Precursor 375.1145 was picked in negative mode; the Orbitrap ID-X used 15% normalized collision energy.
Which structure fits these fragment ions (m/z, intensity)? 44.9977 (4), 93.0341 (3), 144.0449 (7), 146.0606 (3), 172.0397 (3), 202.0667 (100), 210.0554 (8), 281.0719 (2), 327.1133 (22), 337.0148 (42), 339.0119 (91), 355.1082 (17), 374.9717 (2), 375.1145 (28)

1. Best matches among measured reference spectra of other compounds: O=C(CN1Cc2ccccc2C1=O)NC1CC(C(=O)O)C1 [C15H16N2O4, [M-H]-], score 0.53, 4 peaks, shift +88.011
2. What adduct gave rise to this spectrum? [M-H]-
3. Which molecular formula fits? C22H17FN2O3
4. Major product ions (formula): 355.1082 C22H15N2O3-, 327.1133 C21H15N2O2-, 210.0554 C13H8NO2-, 146.0606 C9H8NO-, 144.0449 C9H6NO-
5. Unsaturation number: 15
